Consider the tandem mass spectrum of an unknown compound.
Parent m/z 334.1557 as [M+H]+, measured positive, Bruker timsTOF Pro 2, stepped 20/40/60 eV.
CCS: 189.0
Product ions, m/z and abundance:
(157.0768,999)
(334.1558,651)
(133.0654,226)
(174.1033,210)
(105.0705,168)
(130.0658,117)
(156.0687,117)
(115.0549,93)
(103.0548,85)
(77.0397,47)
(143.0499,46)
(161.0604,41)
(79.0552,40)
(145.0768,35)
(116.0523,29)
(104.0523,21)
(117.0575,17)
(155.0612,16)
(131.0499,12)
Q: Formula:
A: C20H19N3O2
Q: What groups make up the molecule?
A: amide, phenol, benzene ring, imidazole
Q: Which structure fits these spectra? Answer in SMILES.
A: O=C(NCc1nccn1-c1ccccc1)C1CC1c1cccc(O)c1
